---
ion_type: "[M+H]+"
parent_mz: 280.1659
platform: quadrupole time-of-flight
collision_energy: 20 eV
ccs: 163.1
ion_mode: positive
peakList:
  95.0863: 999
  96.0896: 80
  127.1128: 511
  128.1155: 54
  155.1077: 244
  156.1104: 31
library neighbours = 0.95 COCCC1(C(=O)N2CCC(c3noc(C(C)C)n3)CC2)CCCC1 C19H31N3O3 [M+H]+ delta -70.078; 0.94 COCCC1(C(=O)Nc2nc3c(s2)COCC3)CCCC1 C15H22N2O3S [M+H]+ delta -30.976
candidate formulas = C14H21N3O3 (+1.2 ppm), C9H22ClN7O (+4.3 ppm), C8H22N7O2P (+4.9 ppm), C14H21F4N (-8.6 ppm), C12H20F3N3O (+9.9 ppm); 11 CHNOPSFCl formulas within 10 ppm
formula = C14H21N3O3
fragments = 155.1077 C9H15O2+, 127.1128 C8H15O+, 95.0863 C7H11+
smiles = COCCC1(C(=O)Nc2nccn(C)c2=O)CCCC1
